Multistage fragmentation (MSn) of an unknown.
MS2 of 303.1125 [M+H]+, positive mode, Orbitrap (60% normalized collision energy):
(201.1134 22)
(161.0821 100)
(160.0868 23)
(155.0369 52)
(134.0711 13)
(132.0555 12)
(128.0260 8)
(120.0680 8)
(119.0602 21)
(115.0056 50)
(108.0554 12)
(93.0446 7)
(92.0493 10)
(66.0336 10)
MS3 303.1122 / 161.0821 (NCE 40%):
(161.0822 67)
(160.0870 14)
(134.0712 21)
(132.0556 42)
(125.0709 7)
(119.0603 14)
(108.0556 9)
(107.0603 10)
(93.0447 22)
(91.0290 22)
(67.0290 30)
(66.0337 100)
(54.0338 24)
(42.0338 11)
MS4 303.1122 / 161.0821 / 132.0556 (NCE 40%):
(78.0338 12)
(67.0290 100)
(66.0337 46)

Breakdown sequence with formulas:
C14H16ClN6+, minus C6H7ClN2 gives C8H9N4+, minus CH3N gives C7H6N3+
Q: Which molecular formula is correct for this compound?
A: C14H15ClN6
Q: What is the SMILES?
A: c1nn(CC2CN(c3cc(C)nc4ccnn34)C2)cc1Cl
Q: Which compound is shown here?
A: 4-chloro-1-[(1-{5-methylpyrazolo[1,5-a]pyrimidin-7-yl}azetidin-3-yl)methyl]-1H-pyrazole
